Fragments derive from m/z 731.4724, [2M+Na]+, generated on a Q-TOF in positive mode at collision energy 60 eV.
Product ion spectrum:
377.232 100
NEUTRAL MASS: 354.2420
FORMULA: C21H30N4O
FRAGMENTS: 377.232 C21H30N4NaO+
